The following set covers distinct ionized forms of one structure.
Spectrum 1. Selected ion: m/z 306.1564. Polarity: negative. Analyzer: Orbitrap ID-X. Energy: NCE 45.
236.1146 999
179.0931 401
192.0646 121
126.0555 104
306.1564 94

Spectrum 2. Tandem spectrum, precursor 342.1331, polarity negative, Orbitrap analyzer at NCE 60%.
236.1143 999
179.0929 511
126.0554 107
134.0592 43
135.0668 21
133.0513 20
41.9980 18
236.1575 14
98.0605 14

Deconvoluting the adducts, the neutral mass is 307.1637 from 306.1564 as [M-H]-, 307.1637 from 342.1331 as [M+Cl]-.
Formula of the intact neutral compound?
C14H21N5O3
Major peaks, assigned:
from the [M+Cl]- precursor, 236.1143 C10H14N5O2-, 179.0929 C8H11N4O-, 134.0592 C6H6N4-
Tentative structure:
CCCC(=O)NCC(=O)Nc1cnc(N2CCOCC2)nc1
